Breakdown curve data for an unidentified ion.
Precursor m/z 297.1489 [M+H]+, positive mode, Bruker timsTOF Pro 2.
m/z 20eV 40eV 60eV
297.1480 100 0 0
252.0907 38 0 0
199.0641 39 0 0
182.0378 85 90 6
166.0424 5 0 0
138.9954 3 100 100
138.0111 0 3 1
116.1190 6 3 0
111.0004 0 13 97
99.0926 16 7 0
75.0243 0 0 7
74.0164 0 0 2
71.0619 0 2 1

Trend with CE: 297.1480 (C14H22ClN4O+) dominant early, 138.9954 (C7H4ClO+) dominant late.
Chemical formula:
C14H21ClN4O
SMILES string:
c1cc(Cl)ccc1C(=O)NCCN=C(NCC)NCC
